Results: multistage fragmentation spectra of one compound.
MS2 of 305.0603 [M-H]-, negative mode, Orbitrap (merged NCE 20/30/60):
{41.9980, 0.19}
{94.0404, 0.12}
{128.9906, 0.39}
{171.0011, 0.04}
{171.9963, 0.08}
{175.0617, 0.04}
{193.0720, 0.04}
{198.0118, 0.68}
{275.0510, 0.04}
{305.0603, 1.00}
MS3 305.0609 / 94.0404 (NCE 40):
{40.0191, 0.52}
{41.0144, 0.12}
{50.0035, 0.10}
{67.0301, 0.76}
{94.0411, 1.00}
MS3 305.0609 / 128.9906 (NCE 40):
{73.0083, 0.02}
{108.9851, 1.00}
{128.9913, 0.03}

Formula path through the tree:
C14H11ClFN4O-, minus C10H7ClFNO gives C4H4N3-
C14H11ClFN4O-, minus C8H8N4O gives C6H3ClF-
Formula	C14H12ClFN4O
Smiles	O=C(NC1CN(c2cnccn2)C1)c1cc(F)cc(Cl)c1
